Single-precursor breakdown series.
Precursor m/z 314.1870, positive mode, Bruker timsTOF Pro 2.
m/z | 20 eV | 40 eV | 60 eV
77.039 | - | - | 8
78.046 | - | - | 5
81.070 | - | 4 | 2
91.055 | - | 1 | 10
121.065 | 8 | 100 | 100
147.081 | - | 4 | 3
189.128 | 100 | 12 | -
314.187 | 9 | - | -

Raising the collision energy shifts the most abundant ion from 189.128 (C13H17O+) to 121.065 (C8H9O+).
Q: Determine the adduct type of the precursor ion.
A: [M+H]+
Q: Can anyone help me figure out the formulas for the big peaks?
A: 189.128 C13H17O+, 121.065 C8H9O+
Q: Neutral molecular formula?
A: C18H23N3O2
Q: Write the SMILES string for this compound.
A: COc1ccc(C2(C(=O)NCc3cc[nH]n3)CCCCC2)cc1
Q: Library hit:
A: 1-(4-methoxyphenyl)-N-[(1H-pyrazol-3-yl)methyl]cyclohexane-1-carboxamide
